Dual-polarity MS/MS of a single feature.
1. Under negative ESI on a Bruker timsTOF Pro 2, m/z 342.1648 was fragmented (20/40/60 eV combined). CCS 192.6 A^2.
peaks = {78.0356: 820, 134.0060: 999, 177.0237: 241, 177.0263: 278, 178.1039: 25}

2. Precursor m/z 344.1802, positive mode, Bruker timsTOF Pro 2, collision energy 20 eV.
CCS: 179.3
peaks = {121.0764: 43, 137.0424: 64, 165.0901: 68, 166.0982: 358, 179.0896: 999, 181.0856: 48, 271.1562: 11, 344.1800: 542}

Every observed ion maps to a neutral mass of 343.1721 from 342.1648 as [M-H]-, 343.1729 from 344.1802 as [M+H]+.
FORMULA: C19H25N3OS
FRAGMENTS: from the [M+H]+ precursor, 179.0896 C11H15S+, 166.0982 C8H12N3O+, 165.0901 C8H11N3O+, 137.0424 C8H9S+, 121.0764 C7H9N2+
NAME: 1-methyl-3-{1-[4-(propan-2-ylsulfanyl)phenyl]ethyl}-1-[(pyridin-4-yl)methyl]urea
SMILES: N(C)(Cc1ccncc1)C(=O)NC(C)c1ccc(SC(C)C)cc1
